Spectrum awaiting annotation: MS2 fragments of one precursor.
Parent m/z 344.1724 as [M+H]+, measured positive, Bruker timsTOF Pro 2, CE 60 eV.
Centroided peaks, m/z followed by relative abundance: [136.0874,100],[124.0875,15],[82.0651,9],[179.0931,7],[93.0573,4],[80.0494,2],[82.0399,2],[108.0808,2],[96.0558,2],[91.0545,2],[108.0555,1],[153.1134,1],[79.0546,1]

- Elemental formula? C17H21N5O3
- Output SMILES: O=C(NCc1nnc2n1CCCC2)NCC1COc2ccccc2O1
